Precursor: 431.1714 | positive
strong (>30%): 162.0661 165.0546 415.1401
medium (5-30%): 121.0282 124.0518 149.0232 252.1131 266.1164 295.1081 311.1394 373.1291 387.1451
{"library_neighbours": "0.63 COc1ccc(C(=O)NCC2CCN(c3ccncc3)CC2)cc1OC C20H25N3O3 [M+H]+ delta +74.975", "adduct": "[M+H]+", "candidate_formulas": "C24H22N4O4 (0.0 ppm), C19H25F3N4O2S (-2.1 ppm), C20H31Cl2F3O2 (-2.8 ppm), C25H23FN4S (+3.2 ppm); 95 CHNOPSFCl formulas within 5 ppm", "formula": "C24H22N4O4", "fragments": "415.1401 C23H19N4O4+, 387.1451 C22H19N4O3+, 165.0546 C9H9O3+, 162.0661 C8H8N3O+, 149.0232 C8H5O3+", "smiles": "c12cccnc1nc(C)n(-c1ccc(NC(=O)c3ccc(OC)c(OC)c3)c(C)c1)c2=O", "instrument": "Orbitrap ID-X", "collision_energy": "NCE 60%"}
